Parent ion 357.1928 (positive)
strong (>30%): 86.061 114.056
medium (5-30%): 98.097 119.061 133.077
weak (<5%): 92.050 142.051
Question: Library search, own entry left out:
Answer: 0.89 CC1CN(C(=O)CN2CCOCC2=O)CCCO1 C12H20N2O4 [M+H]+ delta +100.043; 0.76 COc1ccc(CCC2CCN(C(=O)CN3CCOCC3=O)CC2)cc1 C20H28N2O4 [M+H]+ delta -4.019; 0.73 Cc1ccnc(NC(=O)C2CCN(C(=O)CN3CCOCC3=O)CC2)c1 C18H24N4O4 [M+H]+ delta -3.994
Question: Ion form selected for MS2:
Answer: [M+H]+
Question: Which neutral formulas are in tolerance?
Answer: C19H24N4O3 (+1.9 ppm), C11H28N6O5S (+3.7 ppm), C15H28F3N2O2P (+4.1 ppm), C19H27ClF2N2 (+6.9 ppm); 50 CHNOPSFCl formulas within 10 ppm
Question: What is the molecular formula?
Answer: C19H24N4O3
Question: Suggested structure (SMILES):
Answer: O=C1COCCN1CC(=O)N1CCCC(Cn2cnc3ccccc32)C1
Question: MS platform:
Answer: Bruker timsTOF Pro 2
Question: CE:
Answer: 60 eV
Question: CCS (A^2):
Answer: 178.2
